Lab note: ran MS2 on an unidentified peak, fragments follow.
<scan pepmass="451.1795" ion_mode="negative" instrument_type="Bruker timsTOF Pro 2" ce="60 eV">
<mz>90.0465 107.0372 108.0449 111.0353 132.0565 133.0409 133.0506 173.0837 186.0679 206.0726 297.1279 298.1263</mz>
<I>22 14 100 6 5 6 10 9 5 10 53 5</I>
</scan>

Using [M+HCOO]-, the arithmetic 451.1795 - 44.9982 gives 406.1813 Da for M.
Of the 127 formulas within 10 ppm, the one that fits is C23H23FN4O2 (+2.0 ppm, RDBE 14).
Fragments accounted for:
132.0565 C7H6N3-, loss of C17H18FNO4
111.0353 C5H4FN2-, loss of C19H20N2O4
108.0449 C6H6NO-, loss of C18H18FN3O3
Pieces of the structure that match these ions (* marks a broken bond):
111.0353 *N(*)c1ncccc1F
108.0449 *Oc1ccc(C)nc1
Spectrum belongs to N-[1-(3-fluoropyridin-2-yl)pyrrolidin-3-yl]-3-{[(6-methylpyridin-3-yl)oxy]methyl}benzamide (C23H23FN4O2); structure given as c1cc(OCc2cccc(C(=O)NC3CCN(c4ncccc4F)C3)c2)cnc1C.
